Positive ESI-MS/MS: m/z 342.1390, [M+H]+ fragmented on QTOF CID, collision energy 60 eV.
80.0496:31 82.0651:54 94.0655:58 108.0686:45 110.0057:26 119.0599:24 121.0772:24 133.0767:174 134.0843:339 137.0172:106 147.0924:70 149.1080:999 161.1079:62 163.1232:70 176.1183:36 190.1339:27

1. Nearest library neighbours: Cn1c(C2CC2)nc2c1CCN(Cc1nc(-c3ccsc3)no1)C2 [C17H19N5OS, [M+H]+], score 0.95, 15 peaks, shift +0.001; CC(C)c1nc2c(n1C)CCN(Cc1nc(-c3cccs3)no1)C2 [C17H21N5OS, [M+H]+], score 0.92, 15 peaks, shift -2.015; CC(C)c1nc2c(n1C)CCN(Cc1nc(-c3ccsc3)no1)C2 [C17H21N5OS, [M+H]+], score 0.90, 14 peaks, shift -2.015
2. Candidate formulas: C17H19N5OS (+2.0 ppm), C12H14F3N9 (-2.1 ppm), C15H24N3O2PS (-2.8 ppm), C13H22ClF6N (-8.1 ppm); 54 CHNOPSFCl formulas within 10 ppm
3. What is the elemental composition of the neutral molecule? C17H19N5OS
4. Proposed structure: Cn1c(C2CC2)nc2c1CCN(Cc1nc(-c3cccs3)no1)C2
